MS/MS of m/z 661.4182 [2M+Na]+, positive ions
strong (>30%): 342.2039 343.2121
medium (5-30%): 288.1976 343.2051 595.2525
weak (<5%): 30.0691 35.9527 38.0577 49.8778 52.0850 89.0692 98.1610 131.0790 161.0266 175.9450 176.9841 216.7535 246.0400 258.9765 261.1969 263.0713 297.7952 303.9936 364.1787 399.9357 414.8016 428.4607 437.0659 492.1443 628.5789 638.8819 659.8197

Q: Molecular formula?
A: C19H29NO3
Q: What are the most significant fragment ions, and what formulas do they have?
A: 342.2039 C19H29NNaO3+; 288.1976 C18H26NO2+
Q: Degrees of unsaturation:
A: 6
Q: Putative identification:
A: 2-methoxy-2-phenyl-N-{[2-(propan-2-yl)oxan-3-yl]methyl}propanamide
Q: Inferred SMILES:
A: c1ccc(C(C)(OC)C(=O)NCC2CCCOC2C(C)C)cc1
Q: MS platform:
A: Bruker timsTOF Pro 2
Q: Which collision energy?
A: 40 eV
Q: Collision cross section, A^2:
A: 242.2
